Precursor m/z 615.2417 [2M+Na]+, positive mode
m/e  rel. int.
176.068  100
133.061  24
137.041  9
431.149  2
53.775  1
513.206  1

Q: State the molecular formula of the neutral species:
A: C16H16N4O2
Q: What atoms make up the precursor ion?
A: C32H32N8NaO4+
Q: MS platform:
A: Bruker timsTOF Pro 2
Q: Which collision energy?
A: 60 eV
Q: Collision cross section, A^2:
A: 255.1
